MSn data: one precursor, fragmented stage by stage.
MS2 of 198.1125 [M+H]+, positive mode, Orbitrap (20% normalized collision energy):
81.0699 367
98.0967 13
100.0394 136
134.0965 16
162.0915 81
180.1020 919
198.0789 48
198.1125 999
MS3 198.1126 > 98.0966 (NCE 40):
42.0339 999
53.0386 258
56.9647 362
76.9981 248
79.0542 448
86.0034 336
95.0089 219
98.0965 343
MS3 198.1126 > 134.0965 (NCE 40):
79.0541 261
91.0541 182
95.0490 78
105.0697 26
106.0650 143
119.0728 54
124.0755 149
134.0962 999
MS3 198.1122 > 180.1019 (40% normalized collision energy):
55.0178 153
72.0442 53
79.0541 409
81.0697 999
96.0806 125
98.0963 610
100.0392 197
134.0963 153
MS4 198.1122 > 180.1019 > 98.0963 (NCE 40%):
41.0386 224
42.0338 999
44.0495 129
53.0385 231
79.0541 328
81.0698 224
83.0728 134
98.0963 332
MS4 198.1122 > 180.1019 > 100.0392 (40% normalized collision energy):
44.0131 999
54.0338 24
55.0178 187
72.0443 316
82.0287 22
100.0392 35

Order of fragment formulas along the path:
C10H16NO3+ -(C4H4O3)-> C6H12N+
C10H16NO3+ -(CH4O3)-> C9H12N+
C10H16NO3+ -(H2O)-> C10H14NO2+ -(C4H2O2)-> C6H12N+
What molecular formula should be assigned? C10H15NO3. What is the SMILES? CC(C)(C)c1cnc(CCC(=O)O)o1.
